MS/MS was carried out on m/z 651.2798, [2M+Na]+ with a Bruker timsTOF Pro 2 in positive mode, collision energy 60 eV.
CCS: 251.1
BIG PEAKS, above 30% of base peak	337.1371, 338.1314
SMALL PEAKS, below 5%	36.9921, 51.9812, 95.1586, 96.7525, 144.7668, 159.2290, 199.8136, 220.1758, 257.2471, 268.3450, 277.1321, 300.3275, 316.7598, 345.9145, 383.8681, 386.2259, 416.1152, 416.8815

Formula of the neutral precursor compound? C18H22N2OS. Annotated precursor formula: C36H44N4NaO2S2+. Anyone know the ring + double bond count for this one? 9. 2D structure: Cc1cnc(C(NC(=O)CC(C)c2ccccc2)C2CC2)s1. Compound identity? N-[cyclopropyl(5-methyl-1,3-thiazol-2-yl)methyl]-3-phenylbutanamide.
